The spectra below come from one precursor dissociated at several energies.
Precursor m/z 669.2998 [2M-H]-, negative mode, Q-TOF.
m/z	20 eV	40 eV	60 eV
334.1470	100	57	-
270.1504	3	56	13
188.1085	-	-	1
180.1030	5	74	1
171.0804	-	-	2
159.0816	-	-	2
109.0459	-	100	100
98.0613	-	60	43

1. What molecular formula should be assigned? C18H22FNO4
2. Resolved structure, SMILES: O=C(O)C1(C(=O)N2CCC(O)(Cc3ccccc3F)CC2)CCC1
3. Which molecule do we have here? 1-{4-[(2-fluorophenyl)methyl]-4-hydroxypiperidine-1-carbonyl}cyclobutane-1-carboxylic acid
